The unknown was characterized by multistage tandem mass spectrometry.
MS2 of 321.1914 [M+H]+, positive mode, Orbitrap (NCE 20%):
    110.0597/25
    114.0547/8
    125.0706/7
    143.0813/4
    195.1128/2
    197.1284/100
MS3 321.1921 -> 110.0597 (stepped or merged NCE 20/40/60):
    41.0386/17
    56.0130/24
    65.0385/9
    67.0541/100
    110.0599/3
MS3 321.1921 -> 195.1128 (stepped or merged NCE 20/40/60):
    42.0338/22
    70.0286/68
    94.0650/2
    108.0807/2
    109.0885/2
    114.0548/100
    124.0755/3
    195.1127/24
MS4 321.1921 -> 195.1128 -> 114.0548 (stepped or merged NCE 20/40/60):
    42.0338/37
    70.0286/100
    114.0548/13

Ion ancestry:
C16H25N4O3+ -(C10H17N3O2)-> C6H8NO+
C16H25N4O3+ -(C6H10N2O)-> C10H15N2O2+ -(C5H7N)-> C5H8NO2+
formula: C16H24N4O3
smiles: CCc1cnc(OC2CCN(C(=O)N3CCOCC3)CC2)nc1
